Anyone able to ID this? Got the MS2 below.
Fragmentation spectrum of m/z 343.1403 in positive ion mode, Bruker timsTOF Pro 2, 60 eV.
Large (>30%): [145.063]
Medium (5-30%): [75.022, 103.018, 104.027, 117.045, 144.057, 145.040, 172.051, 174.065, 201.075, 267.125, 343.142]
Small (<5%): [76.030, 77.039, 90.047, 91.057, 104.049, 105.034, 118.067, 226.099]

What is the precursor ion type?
[M+H]+
Which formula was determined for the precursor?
C17H19N4O4+
Main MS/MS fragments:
267.125 C15H15N4O+, 174.065 C9H8N3O+, 172.051 C9H6N3O+, 144.057 C8H6N3+, 103.018 C7H3O+, 77.039 C6H5+, 76.030 C6H4+, 75.022 C6H3+
Fragment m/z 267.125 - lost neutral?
C2H4O3
Are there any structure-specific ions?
77.039 = phenyl
What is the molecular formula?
C17H18N4O4
Give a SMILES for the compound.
O=C(c1ccc(-n2cnnc2)cc1)N1CC2COCCC2(C(=O)O)C1
